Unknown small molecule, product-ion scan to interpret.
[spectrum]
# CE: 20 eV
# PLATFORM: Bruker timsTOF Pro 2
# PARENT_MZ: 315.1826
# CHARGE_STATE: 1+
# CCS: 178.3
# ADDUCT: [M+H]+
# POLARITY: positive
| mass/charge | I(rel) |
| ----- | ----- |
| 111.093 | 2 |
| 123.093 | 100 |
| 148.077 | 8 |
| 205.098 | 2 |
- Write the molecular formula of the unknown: C17H22N4O2
- Annotated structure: CCc1nn(C)cc1CNC(=O)C1NCCOc2ccccc21
- Title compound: N-[(3-ethyl-1-methyl-1H-pyrazol-4-yl)methyl]-2,3,4,5-tetrahydro-1,4-benzoxazepine-5-carboxamide
